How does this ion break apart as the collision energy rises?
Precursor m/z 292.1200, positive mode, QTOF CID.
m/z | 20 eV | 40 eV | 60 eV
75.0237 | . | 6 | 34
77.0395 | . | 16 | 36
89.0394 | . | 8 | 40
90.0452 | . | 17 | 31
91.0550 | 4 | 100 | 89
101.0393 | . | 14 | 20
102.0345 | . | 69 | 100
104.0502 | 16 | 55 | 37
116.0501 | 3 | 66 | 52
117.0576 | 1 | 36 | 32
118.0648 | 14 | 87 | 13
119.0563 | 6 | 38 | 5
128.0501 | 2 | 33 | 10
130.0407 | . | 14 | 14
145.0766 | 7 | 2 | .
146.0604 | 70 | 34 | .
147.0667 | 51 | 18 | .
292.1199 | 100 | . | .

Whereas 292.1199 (C16H14N5O+) is the most intense fragment under gentle conditions, 102.0345 (C7H4N+) prevails under harsh ones.
adduct: [M+H]+
fragments: 147.0667 C7H7N4+, 146.0604 C9H8NO+, 130.0407 C7H4N3+, 128.0501 C9H6N+, 118.0648 C8H8N+, 117.0576 C8H7N+, 116.0501 C8H6N+, 104.0502 C7H6N+
formula: C16H13N5O
smiles: N#Cc1cccc(OCCn2nnc(-c3ccccc3)n2)c1
